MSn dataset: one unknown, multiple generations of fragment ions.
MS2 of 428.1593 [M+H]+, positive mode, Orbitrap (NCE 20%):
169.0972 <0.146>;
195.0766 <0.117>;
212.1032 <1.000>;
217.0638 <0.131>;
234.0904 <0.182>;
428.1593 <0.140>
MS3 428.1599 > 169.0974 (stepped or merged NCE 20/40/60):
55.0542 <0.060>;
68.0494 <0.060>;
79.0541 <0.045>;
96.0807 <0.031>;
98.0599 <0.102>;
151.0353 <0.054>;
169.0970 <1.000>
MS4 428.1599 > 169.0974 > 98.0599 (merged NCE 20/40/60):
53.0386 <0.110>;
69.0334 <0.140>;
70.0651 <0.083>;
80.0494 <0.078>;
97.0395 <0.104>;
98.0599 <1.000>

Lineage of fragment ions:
C20H22F4N3O3+ -(C12H9F4NO)-> C8H13N2O2+ -(C3H5NO)-> C5H8NO+
- Give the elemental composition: C20H21F4N3O3
- Library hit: 3-({1-[3-fluoro-5-(trifluoromethyl)phenyl]cyclopropyl}methyl)-1-[5-(oxan-4-yl)-1,2-oxazol-3-yl]urea
- What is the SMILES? O=C(NCC1(c2cc(F)cc(C(F)(F)F)c2)CC1)Nc1cc(C2CCOCC2)on1
